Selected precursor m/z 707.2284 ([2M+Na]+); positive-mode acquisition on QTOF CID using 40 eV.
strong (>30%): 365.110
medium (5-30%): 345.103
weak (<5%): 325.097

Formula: C16H17F3N2O3
